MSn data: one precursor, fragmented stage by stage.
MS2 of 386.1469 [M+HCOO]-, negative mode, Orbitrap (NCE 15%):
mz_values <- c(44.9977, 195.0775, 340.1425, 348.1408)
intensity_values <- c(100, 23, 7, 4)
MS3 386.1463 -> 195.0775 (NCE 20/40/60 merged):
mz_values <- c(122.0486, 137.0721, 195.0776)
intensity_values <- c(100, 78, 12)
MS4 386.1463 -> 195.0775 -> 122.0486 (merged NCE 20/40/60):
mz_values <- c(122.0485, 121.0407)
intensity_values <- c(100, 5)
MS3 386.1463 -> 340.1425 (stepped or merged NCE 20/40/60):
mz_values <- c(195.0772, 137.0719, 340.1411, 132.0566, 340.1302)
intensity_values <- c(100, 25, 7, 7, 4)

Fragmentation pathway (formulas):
C18H20N5O5- -(C9H9N3O2)-> C9H11N2O3-
C18H20N5O5- -(CH2O2)-> C17H18N5O3-
1. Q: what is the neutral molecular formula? C17H19N5O3
2. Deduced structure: COc1cn(CC(=O)NCCc2nnc3ccccn23)c(C)cc1=O
